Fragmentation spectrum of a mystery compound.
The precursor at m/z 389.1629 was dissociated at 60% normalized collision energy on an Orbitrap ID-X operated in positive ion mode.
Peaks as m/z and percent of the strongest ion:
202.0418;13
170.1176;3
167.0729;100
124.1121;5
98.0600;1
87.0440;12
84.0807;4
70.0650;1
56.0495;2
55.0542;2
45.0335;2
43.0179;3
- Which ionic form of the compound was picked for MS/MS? [M+H]+
- Formula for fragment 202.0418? C12H9ClN+
- So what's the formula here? C21H25ClN2O3
- Degree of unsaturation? 10
- Which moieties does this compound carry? carboxylic acid; tertiary amine; benzene ring; pyridine; piperidine; aryl chloride
- Compound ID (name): Bepotastine
- Propose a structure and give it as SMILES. O=C(O)CCCN1CCC(OC(c2ccc(Cl)cc2)c2ccccn2)CC1
